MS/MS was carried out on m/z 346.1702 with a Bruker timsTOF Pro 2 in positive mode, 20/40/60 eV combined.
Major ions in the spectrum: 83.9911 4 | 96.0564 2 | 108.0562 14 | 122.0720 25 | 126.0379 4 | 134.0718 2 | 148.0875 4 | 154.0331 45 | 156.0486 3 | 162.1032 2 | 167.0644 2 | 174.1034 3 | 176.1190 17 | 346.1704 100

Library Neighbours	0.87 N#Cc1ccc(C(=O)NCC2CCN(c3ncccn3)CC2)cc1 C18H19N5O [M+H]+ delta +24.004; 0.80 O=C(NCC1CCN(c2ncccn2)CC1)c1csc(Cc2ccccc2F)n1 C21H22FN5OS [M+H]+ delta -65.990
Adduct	[M+H]+
Formula	C17H23N5OS
Fragments	176.1190 C10H14N3+, 154.0331 C7H8NOS+, 122.0720 C6H8N3+
Smiles	CC(C)c1nc(C(=O)NCC2CCCN(c3ncccn3)C2)cs1
Name	2-(propan-2-yl)-N-{[1-(pyrimidin-2-yl)piperidin-3-yl]methyl}-1,3-thiazole-4-carboxamide
